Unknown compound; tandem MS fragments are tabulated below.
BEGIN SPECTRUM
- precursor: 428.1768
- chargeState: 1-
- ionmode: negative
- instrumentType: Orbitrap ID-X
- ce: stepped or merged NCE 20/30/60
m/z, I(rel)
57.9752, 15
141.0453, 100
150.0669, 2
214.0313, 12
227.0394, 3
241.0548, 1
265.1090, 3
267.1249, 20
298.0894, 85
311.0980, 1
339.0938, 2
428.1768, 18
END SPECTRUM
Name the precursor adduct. [M-H]-
What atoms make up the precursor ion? C21H26N5O3S-
Anyone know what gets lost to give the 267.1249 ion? C6H11NO2S
Identify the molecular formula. C21H27N5O3S
Structure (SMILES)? COCCCNC(=O)CSc1nnc(-c2c[nH]c3ccccc23)n1CC1CCCO1
